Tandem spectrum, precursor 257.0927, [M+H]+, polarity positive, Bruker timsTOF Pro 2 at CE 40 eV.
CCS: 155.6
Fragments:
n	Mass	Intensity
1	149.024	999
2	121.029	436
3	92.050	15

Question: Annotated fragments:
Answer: 149.024 C8H5O3+; 121.029 C7H5O2+
Question: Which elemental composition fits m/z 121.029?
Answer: C7H5O2+
Question: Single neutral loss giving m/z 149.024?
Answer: C6H8N2
Question: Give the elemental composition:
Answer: C14H12N2O3
Question: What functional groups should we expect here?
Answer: amide; benzene ring; pyridine
Question: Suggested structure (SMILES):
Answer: O=C(NCc1ccccn1)c1ccc2c(c1)OCO2
